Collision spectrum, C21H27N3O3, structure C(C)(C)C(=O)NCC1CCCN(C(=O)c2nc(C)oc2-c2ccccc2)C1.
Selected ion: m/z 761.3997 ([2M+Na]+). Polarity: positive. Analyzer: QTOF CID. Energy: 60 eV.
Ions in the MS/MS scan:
141.101 6
186.054 10 C11H8NO2+
211.142 15
283.144 7 C17H19N2O2+
300.170 99 C17H22N3O2+
392.195 100 C21H27N3NaO3+
